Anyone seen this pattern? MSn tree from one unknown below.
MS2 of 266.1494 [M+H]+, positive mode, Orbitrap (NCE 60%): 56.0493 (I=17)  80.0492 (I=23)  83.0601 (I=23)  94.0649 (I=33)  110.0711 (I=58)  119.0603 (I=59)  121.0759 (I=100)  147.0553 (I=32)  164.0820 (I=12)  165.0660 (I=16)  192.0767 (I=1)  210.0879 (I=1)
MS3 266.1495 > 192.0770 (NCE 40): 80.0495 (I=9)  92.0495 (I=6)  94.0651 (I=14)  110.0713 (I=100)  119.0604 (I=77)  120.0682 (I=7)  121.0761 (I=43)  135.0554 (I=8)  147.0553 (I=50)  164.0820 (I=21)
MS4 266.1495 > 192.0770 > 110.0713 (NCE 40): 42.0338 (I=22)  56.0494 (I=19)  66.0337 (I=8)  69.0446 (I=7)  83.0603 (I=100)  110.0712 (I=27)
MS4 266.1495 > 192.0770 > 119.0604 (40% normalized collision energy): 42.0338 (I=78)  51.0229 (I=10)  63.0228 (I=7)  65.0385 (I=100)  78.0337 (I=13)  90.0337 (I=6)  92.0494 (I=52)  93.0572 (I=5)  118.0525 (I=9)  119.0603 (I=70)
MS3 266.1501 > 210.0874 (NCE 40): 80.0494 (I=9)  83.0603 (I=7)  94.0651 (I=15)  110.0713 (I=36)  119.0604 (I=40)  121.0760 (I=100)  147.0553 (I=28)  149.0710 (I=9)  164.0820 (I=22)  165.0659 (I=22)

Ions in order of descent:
C13H20N3O3+ -(C4H10O)-> C9H10N3O2+ -(C4H2O2)-> C5H8N3+
C13H20N3O3+ -(C4H10O)-> C9H10N3O2+ -(C2H3NO2)-> C7H7N2+
C13H20N3O3+ -(C4H8)-> C9H12N3O3+
- Molecular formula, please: C13H19N3O3
- Name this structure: 1-tert-butyl-2-(1-methyl-1H-pyrazol-4-yl)-5-oxopyrrolidine-3-carboxylic acid
- SMILES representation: Cn1cc(C2C(C(=O)O)CC(=O)N2C(C)(C)C)cn1
